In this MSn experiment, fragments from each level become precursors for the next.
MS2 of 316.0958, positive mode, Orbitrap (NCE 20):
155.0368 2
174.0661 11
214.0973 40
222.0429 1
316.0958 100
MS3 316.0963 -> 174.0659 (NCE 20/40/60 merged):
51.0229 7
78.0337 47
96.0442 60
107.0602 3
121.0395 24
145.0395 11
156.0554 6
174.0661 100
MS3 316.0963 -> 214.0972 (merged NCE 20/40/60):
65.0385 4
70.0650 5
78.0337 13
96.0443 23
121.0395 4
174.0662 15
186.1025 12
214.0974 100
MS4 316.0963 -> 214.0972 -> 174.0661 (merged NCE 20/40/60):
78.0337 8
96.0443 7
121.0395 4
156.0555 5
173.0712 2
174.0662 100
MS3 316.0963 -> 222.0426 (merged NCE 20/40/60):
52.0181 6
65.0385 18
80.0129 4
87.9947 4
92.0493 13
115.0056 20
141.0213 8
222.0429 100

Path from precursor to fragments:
C15H15ClN5O+ -(C6H7ClN2)-> C9H8N3O+
C15H15ClN5O+ -(C3H3ClN2)-> C12H12N3O+ -(C3H4)-> C9H8N3O+
1. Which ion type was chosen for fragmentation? [M+H]+
2. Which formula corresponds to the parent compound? C15H14ClN5O
3. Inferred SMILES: O=c1cc(N2CC(Cn3cc(Cl)cn3)C2)nc2ccccn12
